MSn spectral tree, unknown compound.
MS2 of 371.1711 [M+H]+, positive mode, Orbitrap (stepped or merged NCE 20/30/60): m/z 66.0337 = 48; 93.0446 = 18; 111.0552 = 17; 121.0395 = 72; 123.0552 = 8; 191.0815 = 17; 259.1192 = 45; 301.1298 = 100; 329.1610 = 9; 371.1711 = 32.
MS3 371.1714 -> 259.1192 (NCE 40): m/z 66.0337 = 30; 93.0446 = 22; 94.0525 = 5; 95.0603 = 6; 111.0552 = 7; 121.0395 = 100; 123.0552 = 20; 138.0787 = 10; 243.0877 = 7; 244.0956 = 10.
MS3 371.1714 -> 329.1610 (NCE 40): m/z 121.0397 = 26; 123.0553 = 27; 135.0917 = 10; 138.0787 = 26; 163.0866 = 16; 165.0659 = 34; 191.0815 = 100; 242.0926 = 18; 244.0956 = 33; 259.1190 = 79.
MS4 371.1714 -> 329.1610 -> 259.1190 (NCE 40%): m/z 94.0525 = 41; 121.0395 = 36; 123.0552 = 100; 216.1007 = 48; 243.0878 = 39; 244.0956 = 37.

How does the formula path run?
C19H23N4O4+ -(C6H8O2)-> C13H15N4O2+
C19H23N4O4+ -(C2H2O)-> C17H21N4O3+ -(C4H6O)-> C13H15N4O2+
Formula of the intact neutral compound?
C19H22N4O4
Putative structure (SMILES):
COc1ccc(NC(C)=O)cc1NC(=O)c1ccnc(NC(=O)C(C)C)c1
